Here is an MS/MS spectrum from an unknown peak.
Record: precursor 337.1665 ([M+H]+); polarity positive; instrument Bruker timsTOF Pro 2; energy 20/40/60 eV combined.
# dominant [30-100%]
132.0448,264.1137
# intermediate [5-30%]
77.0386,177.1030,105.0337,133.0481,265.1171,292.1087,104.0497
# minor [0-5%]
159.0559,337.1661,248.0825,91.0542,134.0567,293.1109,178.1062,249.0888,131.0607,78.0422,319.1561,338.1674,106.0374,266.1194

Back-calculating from [M+H]+, 337.1665 - 1.0073 yields a neutral mass of 336.1592 Da.
Mass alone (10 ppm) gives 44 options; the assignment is C19H20N4O2, error +1.8 ppm, RDBE 12.
Observed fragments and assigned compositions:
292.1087 C17H14N3O2+, loss of dimethylamine or ethylamine (C2H7N)
264.1137 C16H14N3O+, loss of C3H7NO
177.1030 C10H13N2O+, loss of C9H8N2O
132.0448 C8H6NO+, loss of C11H15N3O
105.0337 C7H5O+, loss of C12H16N4O; benzoyl
104.0497 C7H6N+, loss of C12H15N3O2
77.0386 C6H5+, loss of C13H16N4O2; phenyl
Annotation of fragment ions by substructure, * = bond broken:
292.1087 *C(=O)c1ccccc1NCc1nc(-c2cccc(C)c2)no1
264.1137 *c1ccccc1NCc1nc(-c2cccc(C)c2)no1
177.1030 *CNc1ccccc1C(=O)N(C)C
105.0337 *C(=O)c1ccccc1*
Spectrum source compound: Cc1cccc(-c2noc(CNc3ccccc3C(=O)N(C)C)n2)c1, C19H20N4O2.
